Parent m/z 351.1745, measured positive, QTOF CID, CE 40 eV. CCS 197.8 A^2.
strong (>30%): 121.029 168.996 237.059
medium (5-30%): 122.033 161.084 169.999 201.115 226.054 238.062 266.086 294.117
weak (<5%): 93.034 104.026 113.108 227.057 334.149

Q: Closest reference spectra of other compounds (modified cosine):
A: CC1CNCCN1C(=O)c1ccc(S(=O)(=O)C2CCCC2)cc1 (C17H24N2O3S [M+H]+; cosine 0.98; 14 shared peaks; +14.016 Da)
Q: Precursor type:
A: [M+H]+
Q: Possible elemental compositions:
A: C18H26N2O3S (+2.3 ppm), C18H26F4S (-5.5 ppm), C11H26F3N4O3P (-6.4 ppm), C19H27O4P (+7.2 ppm), C17H25F3O4 (-9.3 ppm); 54 CHNOPSFCl formulas within 10 ppm
Q: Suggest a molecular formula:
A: C18H26N2O3S
Q: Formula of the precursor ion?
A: C18H27N2O3S+
Q: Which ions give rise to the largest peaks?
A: 266.086 C13H16NO3S+, 237.059 C12H13O3S+, 226.054 C10H12NO3S+, 168.996 C7H5O3S+, 161.084 C10H11NO+
Q: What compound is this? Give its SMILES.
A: CC1CN(C(=O)c2ccc(S(=O)(=O)C3CCCC3)cc2)CC(C)N1
